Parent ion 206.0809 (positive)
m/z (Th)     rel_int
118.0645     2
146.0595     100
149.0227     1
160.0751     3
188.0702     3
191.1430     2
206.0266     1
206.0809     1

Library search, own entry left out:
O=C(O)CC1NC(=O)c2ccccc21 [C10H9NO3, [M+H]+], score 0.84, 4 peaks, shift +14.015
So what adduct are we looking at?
[M+H]+
Chemical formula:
C11H11NO3
Chemical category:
Organoheterocyclic compounds > Isoindoles and derivatives
SMILES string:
O=C(O)CCN1Cc2ccccc2C1=O
Instrument:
Orbitrap ID-X
Which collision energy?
30% (normalized)
